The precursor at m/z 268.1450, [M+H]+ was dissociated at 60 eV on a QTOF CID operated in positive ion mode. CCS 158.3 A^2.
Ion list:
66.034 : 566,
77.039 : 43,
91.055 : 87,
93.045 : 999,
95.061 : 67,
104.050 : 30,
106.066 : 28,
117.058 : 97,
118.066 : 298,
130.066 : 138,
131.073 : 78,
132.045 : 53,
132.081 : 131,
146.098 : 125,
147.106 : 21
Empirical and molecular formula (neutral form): C16H17N3O
What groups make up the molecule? amide; benzene ring
Can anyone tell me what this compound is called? 1-(5-methylpyrazine-2-carbonyl)-2,3,4,5-tetrahydro-1H-1-benzazepine
Candidate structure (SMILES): C(=O)(c1cnc(C)cn1)N1CCCCc2ccccc21
